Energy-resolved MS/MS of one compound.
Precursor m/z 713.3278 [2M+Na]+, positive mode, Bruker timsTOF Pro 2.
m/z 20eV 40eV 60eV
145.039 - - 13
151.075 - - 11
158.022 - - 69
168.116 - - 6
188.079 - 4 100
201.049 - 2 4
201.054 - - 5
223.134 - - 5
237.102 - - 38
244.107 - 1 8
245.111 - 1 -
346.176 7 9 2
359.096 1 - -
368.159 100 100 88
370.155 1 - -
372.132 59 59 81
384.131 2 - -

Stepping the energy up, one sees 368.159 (C18H23N3NaO4+) lose its lead to 188.079 (C8H11N3NaO+).
1. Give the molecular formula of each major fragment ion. 368.159 C18H23N3NaO4+, 188.079 C8H11N3NaO+, 151.075 C9H11O2+
2. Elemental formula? C18H23N3O4
3. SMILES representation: COc1ccc(OC(C)C(=O)N2CCCC(c3nc(C)no3)C2)cc1
